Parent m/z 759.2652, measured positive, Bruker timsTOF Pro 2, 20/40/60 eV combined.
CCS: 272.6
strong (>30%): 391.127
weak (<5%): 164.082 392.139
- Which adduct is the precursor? [2M+Na]+
- What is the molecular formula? C20H20N2O5
- Elemental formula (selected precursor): C40H40N4NaO10+
- Note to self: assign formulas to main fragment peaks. 391.127 C20H20N2NaO5+
